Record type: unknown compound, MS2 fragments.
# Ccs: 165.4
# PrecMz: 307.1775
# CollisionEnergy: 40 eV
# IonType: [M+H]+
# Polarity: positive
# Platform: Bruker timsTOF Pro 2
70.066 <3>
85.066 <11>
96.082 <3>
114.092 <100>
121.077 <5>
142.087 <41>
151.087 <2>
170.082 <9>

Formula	C15H22N4O3
Rdbe	7
Groups	amide; lactam; alcohol
Smiles	Cc1cnc(CCNC(=O)CN2CCCCC(O)C2=O)cn1
